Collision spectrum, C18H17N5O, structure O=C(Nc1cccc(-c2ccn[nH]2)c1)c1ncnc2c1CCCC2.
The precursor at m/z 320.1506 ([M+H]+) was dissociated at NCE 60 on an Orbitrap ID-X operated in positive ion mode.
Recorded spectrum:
abundant (over 30%): m/z 79.054 [C6H7+] 106.065 133.076 [C8H9N2+]
less abundant (5 to 30%): m/z 91.054 143.060 [C9H7N2+] 302.140 [C18H16N5+]
